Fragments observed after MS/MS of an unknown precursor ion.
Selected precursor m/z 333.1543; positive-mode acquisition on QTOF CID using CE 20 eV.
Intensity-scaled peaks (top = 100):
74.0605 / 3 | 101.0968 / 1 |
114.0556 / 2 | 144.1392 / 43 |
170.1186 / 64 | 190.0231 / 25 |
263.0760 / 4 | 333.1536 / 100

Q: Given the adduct [M+H]+, what is the neutral mass? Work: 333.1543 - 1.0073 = 332.1470 Da.
formula_candidates=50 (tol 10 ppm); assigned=C14H19F3N4O2; error=+3.0 ppm; rdbe=6
Main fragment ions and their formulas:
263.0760 C9H10F3N4O2+, loss of C5H10
190.0231 C6H3F3N3O+, loss of C8H17NO
170.1186 C9H16NO2+, loss of C5H4F3N3
144.1392 C8H18NO+, loss of C6H2F3N3O
74.0605 C3H8NO+, loss of C11H12F3N3O
The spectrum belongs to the C14H19F3N4O2 compound CC(C)(C)C1CN(C(=O)Nc2ccc(C(F)(F)F)nn2)CCO1.
